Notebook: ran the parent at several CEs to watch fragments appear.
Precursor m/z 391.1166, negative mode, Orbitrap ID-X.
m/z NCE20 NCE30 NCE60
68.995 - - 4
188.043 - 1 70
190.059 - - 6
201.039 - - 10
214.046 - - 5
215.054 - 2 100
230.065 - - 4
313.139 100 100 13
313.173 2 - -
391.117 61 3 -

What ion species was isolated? [M-H]-
Annotate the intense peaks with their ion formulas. 313.139 C13H16F3N6-
Neutral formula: C14H19F3N6O2S
Q: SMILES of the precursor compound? Cc1c(NCC2CCCN2S(C)(=O)=O)nn2c(C(F)(F)F)nnc2c1C
